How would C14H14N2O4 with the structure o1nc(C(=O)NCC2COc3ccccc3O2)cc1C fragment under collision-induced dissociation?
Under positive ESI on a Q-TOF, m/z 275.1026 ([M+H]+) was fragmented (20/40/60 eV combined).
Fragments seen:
ProductMz:
275.103 149.060 139.051 121.029 110.024 103.054 91.054 77.038
relative abundance:
75 95 40 89 100 59 47 73
ann:
[C14H15N2O4+] [C9H9O2+] [C6H7N2O2+] [C7H5O2+] [C5H4NO2+] [C8H7+] [C7H7+] [C6H5+]
Ion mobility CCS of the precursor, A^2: 157.9
